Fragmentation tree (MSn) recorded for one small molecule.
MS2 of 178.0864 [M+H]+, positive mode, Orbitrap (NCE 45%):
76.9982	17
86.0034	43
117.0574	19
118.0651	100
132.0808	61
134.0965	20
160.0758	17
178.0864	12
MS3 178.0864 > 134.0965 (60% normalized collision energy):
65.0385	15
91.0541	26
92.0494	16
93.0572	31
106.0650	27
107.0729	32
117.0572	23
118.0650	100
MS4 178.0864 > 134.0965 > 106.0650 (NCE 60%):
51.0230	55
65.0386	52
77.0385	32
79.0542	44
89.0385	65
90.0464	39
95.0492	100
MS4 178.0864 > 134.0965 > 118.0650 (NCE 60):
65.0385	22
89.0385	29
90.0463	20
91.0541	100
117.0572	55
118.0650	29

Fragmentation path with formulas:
C10H12NO2+ -(CO2)-> C9H12N+ -(C2H4)-> C7H8N+
C10H12NO2+ -(CO2)-> C9H12N+ -(CH4)-> C8H8N+
Question: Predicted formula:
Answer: C10H11NO2
Question: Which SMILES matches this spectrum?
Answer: OC(=O)C1CC1c1cnccc1C
